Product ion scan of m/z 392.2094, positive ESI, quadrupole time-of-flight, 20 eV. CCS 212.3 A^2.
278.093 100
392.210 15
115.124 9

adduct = [M+H]+
candidate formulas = C19H34FNO2S2 (+1.6 ppm), C22H25N5O2 (+3.3 ppm), C12H31FN5O6P (+6.5 ppm), C17H25F4N5O (+6.6 ppm); 65 CHNOPSFCl formulas within 10 ppm
formula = C22H25N5O2
groups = amide, tertiary amine, benzene ring, pyridine, piperazine
smiles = o1nc(C(=O)Nc2ccc(CN3CCN(CC)CC3)cc2)cc1-c1cccnc1
